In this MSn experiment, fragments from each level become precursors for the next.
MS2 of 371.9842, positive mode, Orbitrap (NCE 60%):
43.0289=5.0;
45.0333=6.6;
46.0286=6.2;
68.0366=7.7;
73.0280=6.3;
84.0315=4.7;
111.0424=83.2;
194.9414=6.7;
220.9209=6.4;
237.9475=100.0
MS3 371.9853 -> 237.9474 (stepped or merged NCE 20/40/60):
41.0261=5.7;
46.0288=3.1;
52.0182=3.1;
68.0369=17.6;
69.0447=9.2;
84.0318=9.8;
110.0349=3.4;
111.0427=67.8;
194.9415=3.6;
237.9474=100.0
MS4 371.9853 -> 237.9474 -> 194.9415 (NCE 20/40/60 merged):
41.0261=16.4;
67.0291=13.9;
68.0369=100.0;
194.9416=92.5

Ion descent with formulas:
C9H12FIN3O4+ -(C5H7FO3)-> C4H5IN3O+ -(CHNO)-> C3H4IN2+
- Ion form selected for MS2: [M+H]+
- Formula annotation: C9H11FIN3O4
- Can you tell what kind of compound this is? Pyrimidine 2-deoxyribonucleosides
- Structure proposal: Nc1nc(=O)n(C2OC(CO)C(O)C2F)cc1I
- Chemical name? Fiacitabine
